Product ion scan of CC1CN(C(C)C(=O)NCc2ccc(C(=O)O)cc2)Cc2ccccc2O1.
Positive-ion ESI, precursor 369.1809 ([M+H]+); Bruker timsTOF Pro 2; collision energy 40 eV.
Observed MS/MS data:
m/e,Intensity,label
84.081,38,C5H10N+
100.076,2,C5H10NO+
107.050,8,C7H7O+
119.086,2,C9H11+
133.066,5,C9H9O+
135.045,19,C8H7O2+
147.082,3,C10H11O+
178.087,2,C10H12NO2+
190.124,100,C12H16NO+
192.103,2,C11H14NO2+
263.140,2,C14H19N2O3+
Collision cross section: 192.7
